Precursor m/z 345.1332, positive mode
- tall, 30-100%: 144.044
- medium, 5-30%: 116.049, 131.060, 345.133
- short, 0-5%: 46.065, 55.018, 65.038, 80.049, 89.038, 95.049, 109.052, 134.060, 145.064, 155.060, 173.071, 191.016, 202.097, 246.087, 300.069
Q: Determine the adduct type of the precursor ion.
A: [M+H]+
Q: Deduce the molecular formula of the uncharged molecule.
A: C20H16N4O2
Q: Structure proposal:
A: O=C(c1cc2ccccc2[nH]1)N1CC(c2nc(-c3ccccc3)no2)C1
Q: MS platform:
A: Orbitrap ID-X
Q: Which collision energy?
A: stepped or merged NCE 20/30/60
